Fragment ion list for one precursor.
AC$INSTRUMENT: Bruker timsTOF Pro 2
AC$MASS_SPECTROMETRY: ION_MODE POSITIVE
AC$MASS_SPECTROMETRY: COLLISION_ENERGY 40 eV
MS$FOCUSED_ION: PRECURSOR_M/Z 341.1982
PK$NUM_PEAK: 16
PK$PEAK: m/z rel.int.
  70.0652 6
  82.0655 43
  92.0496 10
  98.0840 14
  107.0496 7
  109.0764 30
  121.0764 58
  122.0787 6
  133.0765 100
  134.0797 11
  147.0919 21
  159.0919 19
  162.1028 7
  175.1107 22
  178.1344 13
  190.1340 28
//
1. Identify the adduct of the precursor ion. [M+H]+
2. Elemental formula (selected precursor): C19H25N4O2+
3. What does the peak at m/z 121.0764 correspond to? C7H9N2+
4. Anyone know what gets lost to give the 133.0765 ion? C11H16N2O2
5. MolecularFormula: C19H24N4O2
6. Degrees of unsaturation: 10
7. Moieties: amide; phenol; tertiary amine; aniline nitrogen; benzene ring; pyridine; piperazine
8. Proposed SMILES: CN1CCN(c2ncccc2CNC(=O)Cc2ccccc2O)CC1
9. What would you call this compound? 2-(2-hydroxyphenyl)-N-{[2-(4-methylpiperazin-1-yl)pyridin-3-yl]methyl}acetamide
